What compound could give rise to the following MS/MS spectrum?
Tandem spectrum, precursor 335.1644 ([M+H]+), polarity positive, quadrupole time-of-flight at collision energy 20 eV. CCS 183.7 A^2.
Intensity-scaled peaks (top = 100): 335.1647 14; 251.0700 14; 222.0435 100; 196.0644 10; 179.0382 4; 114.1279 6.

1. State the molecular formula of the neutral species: C17H23ClN4O
2. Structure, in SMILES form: Cn1c(CNC(=O)N2CC(C)(C)C2(C)C)nc2cccc(Cl)c21
